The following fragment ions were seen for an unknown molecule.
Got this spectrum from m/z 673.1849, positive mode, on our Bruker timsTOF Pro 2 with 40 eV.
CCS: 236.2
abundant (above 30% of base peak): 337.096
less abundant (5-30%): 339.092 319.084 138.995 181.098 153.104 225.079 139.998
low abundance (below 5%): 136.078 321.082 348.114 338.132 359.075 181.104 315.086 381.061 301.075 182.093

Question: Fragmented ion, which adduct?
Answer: [2M+H]+
Question: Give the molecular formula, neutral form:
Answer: C16H17ClN2O4
Question: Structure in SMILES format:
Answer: c1(Cl)cccc(C(=O)N2CCN(C(=O)C3(C(=O)O)CC3)CC2)c1
